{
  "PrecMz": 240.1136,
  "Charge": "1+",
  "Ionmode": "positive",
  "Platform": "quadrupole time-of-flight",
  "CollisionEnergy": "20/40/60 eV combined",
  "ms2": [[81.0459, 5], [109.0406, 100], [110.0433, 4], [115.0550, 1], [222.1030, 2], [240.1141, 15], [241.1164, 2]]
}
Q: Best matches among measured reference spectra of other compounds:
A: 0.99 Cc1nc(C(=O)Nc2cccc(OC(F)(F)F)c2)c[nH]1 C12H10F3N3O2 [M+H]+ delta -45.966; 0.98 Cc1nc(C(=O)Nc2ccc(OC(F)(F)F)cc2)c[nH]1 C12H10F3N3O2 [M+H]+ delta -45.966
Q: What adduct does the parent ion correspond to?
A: [M+H-NH3]+
Q: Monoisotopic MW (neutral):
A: 256.1324
Q: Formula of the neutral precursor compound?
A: C14H16N4O
Q: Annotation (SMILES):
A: Cn1cnc(C(=O)NC2Cc3ccccc3C2N)c1
